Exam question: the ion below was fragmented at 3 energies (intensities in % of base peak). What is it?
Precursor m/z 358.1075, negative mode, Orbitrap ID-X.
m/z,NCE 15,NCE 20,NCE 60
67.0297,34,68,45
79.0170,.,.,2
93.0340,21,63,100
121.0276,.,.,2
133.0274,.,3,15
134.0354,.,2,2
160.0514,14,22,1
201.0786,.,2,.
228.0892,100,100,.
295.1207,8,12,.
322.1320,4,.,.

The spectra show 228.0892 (C11H10N5O-) as the strongest signal at low energy, with 93.0340 (C6H5O-) taking its place at high energy.
Question: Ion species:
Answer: [M+Cl]-
Question: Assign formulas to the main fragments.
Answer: 295.1207 C16H15N4O2-; 228.0892 C11H10N5O-; 160.0514 C8H6N3O-; 93.0340 C6H5O-; 67.0297 C3H3N2-
Question: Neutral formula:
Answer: C17H17N5O2
Question: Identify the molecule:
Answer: 5-{[3-(1H-imidazol-1-yl)propyl]amino}-2-(phenoxymethyl)-1,3-oxazole-4-carbonitrile
Question: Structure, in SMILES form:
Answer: N#Cc1nc(COc2ccccc2)oc1NCCCn1ccnc1
